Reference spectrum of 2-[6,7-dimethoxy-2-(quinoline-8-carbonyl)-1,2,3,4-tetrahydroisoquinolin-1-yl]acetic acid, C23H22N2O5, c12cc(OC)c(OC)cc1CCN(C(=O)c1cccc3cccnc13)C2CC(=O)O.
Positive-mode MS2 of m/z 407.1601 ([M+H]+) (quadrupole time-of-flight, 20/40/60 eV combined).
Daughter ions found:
156.045 ... 100 "C10H6NO+"
128.050 ... 30 "C9H6N+"
363.171 ... 25 "C22H23N2O3+"
407.161 ... 18 "C23H23N2O5+"
347.140 ... 17 "C21H19N2O3+"
216.102 ... 11 "C13H14NO2+"
191.107 ... 6 "C12H15O2+"
389.151 ... 6 "C23H21N2O4+"
160.088 ... 4 "C11H12O+"
192.104 ... 3 "C11H14NO2+"
